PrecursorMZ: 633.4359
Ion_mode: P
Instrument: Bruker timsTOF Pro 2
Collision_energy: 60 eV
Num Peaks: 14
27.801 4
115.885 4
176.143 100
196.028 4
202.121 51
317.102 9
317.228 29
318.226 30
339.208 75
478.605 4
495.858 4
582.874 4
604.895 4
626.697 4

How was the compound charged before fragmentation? [2M+H]+. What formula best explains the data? C19H28N2O2. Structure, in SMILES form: Cc1ccccc1CC1CCCN1C(=O)NC1CCC(O)CC1. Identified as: 2-[(2-methylphenyl)methyl]-N-[(1r,4r)-4-hydroxycyclohexyl]pyrrolidine-1-carboxamide.
